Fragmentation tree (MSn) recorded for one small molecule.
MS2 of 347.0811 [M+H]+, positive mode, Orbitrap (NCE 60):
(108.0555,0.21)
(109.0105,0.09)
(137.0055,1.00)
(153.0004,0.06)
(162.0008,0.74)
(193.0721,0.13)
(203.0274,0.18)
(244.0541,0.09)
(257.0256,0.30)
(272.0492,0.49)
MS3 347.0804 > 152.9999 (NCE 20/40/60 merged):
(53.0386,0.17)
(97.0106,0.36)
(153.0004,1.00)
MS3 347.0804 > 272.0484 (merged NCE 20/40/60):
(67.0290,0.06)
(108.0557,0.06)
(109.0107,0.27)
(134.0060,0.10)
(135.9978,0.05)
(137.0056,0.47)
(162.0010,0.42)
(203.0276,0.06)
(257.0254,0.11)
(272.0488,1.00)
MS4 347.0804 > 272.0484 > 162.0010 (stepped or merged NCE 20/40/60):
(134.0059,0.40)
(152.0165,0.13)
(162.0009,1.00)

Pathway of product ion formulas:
C15H15N4O4S+ -(C8H10N4O2)-> C7H5O2S+
C15H15N4O4S+ -(C2H5NO2)-> C13H10N3O2S+
- Based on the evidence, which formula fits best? C15H14N4O4S
- Resolved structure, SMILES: Cn1c(=O)c2nc(Sc3ccccc3C(=O)O)n(C)c2n(C)c1=O
